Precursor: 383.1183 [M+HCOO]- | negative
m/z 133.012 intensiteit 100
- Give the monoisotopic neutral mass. 338.1201
- Anyone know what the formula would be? C18H18N4OS
- Connectivity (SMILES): O=C(c1cc2ccccc2s1)N1CCC(Nc2cccnn2)CC1
- Which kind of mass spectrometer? Bruker timsTOF Pro 2
- Energy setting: 60 eV
- CCS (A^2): 195.5
